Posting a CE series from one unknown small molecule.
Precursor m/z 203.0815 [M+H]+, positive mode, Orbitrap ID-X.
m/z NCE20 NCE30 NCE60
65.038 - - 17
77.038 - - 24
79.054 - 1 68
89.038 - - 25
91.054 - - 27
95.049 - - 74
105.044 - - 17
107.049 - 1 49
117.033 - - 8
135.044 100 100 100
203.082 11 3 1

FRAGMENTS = 135.044 C8H7O2+; 107.049 C7H7O+; 95.049 C6H7O+; 91.054 C7H7+; 89.038 C7H5+; 79.054 C6H7+; 77.038 C6H5+
FORMULA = C11H10N2O2
SMILES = C(=O)(O)c1cccc(Cn2cccn2)c1
